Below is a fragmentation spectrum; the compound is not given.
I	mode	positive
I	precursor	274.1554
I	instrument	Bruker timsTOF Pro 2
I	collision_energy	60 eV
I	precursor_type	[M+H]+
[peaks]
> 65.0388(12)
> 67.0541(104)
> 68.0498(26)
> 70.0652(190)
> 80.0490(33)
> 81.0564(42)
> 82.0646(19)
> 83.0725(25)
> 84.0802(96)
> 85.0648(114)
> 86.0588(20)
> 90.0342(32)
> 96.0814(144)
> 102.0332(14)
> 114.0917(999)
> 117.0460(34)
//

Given [M+H]+, one obtains M = 274.1554 - 1.0073 = 273.1481 Da.
Mass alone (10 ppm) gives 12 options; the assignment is C15H19N3O2, error +1.5 ppm, RDBE 8.
Peak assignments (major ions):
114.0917 C6H12NO+, loss of C9H8N2O
96.0814 C6H10N+, loss of C9H10N2O2
85.0648 C5H9O+, loss of C10H11N3O
70.0652 C4H8N+, loss of C11H12N2O2; pyrrolinium (proline/pyrrolidine immonium)
67.0541 C5H7+, loss of C10H13N3O2
The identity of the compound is N#Cc1ccc(NC(=O)CCN2CCCC2CO)cc1, formula C15H19N3O2.
